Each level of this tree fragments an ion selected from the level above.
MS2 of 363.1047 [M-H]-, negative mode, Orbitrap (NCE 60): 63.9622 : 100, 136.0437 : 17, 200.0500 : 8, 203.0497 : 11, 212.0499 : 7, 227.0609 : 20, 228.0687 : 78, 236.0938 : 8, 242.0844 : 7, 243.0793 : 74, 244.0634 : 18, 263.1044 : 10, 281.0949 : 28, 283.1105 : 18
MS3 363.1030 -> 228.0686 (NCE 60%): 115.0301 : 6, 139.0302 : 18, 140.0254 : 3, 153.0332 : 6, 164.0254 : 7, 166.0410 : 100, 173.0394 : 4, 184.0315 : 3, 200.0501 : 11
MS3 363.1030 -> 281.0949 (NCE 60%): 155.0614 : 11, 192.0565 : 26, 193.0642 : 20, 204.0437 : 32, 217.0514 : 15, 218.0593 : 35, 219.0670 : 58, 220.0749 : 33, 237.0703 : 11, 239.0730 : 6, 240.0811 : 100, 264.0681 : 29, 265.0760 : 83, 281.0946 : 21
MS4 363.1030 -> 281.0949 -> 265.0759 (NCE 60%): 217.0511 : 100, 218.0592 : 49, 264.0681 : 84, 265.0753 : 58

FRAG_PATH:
C15H16FN6O2S- -(C4H9NO2S)-> C11H7FN5-
Question: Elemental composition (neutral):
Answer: C15H17FN6O2S
Question: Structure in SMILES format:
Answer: CC(C)(C)NS(=O)(=O)c1cncc(-c2cc(F)c3nc(N)nn3c2)c1
